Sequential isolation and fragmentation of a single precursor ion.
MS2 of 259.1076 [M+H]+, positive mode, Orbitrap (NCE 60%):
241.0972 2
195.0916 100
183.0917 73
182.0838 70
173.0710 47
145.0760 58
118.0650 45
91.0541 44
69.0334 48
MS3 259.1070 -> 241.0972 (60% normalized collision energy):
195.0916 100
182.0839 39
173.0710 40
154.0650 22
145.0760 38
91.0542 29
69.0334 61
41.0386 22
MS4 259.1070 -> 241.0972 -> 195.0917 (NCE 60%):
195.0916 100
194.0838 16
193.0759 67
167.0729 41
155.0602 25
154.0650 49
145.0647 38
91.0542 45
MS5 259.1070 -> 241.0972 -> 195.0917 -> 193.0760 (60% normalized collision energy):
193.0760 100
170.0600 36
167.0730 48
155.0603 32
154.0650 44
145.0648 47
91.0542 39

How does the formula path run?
C14H15N2O3+ -(H2O)-> C14H13N2O2+ -(CH2O2)-> C13H11N2+ -(H2)-> C13H9N2+
Which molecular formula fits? C14H14N2O3
Which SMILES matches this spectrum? O=C(O)C1CCOC1c1nccn1-c1ccccc1
